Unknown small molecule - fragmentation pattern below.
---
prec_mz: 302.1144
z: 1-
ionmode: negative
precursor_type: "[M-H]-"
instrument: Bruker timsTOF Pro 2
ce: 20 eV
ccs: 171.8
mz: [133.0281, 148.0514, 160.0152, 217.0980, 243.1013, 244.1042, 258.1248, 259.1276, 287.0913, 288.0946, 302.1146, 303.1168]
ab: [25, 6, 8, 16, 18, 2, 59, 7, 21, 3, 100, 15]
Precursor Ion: C15H16N3O4-
Formula: C15H17N3O4
Groups: carboxylic acid, amide, pyridine
Smiles: Cc1noc2ncc(NC(=O)C3CCCC(C(=O)O)C3)cc12
